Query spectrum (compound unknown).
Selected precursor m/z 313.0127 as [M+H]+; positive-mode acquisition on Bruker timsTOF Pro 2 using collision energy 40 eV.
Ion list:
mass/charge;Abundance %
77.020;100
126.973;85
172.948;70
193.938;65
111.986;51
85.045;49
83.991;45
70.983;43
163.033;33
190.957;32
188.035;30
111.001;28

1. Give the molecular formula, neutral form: C9H10F2N2O4S2
2. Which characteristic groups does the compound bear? carboxylic acid; sulfonamide; thiazole
3. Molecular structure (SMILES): C1(CCNS(=O)(=O)c2scnc2C(=O)O)CC1(F)F
